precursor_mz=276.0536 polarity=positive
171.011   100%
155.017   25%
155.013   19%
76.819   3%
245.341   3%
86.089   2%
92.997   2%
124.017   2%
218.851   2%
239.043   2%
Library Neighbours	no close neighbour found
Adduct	[M+H]+
Formula	C10H13NO6S
Precursor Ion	C10H14NO6S+
Smiles	COc1ccccc1S(=O)(=O)NC(CO)C(=O)O
Name	(2R)-3-hydroxy-2-(2-methoxybenzenesulfonamido)propanoic acid
Instrument	Bruker timsTOF Pro 2
Collision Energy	20 eV
Ccs	152.9
